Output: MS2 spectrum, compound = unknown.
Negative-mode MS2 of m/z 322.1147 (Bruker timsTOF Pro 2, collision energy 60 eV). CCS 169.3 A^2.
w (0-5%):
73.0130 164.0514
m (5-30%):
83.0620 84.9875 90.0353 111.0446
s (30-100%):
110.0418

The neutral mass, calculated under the [M-H]- assumption, is 322.1147 + 1.0073 = 323.1220 Da.
42 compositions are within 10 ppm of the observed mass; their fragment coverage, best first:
C14H18FN5OS +1.1 ppm, 100%
C11H19F2N5O2S -2.4 ppm, 100%
C12H23FN3O2PS -4.0 ppm, 100%
C9H21N7O2S2 +6.7 ppm, 100%
C12H20F2N3O3P +2.9 ppm, 98%
Although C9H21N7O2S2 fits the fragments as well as C14H18FN5OS does, the formula is C14H18FN5OS (+1.1 ppm, RDBE 8).
Consistent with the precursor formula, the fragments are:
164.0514 C9H7FNO-, loss of C5H10N4S
110.0418 C6H5FN-, loss of C8H12N4OS
90.0353 C6H4N-, loss of C8H13FN4OS
73.0130 C3H5S-, loss of C11H12FN5O
Proposed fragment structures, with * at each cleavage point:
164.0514 *C(C)C(=O)Nc1cccc(F)c1
110.0418 *Nc1cccc(F)c1
90.0353 *Nc1cccc(*)c1
73.0130 *CSC(*)C
The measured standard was N-(3-fluorophenyl)-2-{[(1-propyl-1H-1,2,3,4-tetrazol-5-yl)methyl]sulfanyl}propanamide (C14H18FN5OS), SMILES CCCn1nnnc1CSC(C)C(=O)Nc1cccc(F)c1.
